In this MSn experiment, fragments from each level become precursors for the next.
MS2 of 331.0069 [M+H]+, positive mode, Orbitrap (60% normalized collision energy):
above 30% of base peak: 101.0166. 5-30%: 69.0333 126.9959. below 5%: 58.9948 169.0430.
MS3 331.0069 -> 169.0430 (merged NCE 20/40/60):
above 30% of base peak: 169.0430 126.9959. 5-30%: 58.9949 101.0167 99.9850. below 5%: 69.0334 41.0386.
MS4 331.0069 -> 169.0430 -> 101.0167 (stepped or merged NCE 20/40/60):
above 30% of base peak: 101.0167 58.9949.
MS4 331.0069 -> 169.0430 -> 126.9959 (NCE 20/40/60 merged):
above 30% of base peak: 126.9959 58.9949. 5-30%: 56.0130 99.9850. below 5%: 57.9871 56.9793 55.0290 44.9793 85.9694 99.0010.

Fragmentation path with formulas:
C13H13Cl2N2O2S+ -(C6H4Cl2O)-> C7H9N2OS+ -(C4H4O)-> C3H5N2S+
C13H13Cl2N2O2S+ -(C6H4Cl2O)-> C7H9N2OS+ -(C3H6)-> C4H3N2OS+
Top-ranked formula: C13H12Cl2N2O2S
What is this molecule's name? 4-(2,4-dichlorophenoxy)-N-(1,3-thiazol-2-yl)butanamide
Structural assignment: O=C(CCCOc1ccc(Cl)cc1Cl)Nc1nccs1
